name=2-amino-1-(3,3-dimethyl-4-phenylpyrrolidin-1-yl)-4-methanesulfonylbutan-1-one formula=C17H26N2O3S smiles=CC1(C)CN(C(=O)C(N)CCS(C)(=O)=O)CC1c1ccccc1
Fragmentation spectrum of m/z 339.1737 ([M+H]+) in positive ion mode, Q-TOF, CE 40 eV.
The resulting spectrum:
176.144 100 C12H18N+
117.070 9 C9H9+
91.054 8 C7H7+
159.117 6 C12H15+
204.139 5 C13H18NO+
214.159 5 C15H20N+
259.181 4 C16H23N2O+
136.043 3 C4H10NO2S+
CCS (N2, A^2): 185.6
